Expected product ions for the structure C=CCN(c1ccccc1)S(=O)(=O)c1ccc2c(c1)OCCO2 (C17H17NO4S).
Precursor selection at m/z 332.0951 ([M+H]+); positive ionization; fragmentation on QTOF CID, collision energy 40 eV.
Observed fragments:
s above 30% of base peak: 132.0816, 133.0889 | m 5-30%: 104.0501, 106.0655, 107.0135, 116.0618, 117.0575, 118.0656, 135.0449 | w below 5%: 77.0386, 91.0550, 115.0549
